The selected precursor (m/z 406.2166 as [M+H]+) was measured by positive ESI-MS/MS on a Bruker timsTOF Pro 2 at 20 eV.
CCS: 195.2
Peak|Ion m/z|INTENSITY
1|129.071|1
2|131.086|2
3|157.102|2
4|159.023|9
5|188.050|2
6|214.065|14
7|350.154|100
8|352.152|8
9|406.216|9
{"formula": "C21H31N3O3S", "smiles": "Cc1nn(C(C)(C)C)c(C)c1S(=O)(=O)N1CC(OCCCc2ccccc2)C1"}
